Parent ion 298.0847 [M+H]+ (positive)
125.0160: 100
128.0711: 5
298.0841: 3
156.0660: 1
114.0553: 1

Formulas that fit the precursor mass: C11H17ClFNO5 (-1.7 ppm), C14H16ClNO4 (+2.1 ppm), C18H10F3N (+3.0 ppm); 46 CHNOPSFCl formulas within 10 ppm
Suggest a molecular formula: C14H16ClNO4
What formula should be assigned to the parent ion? C14H17ClNO4+
Which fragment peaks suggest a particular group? 125.0160 = chlorobenzyl
Identify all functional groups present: carboxylic acid; amide; benzene ring; pyrrolidine; aryl chloride
What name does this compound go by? 1-{2-[(2-chlorophenyl)methoxy]acetyl}pyrrolidine-2-carboxylic acid
Molecular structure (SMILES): O=C(O)C1CCCN1C(=O)COCc1ccccc1Cl
Instrument: Bruker timsTOF Pro 2
Collision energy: 20 eV
Collision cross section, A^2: 163.8
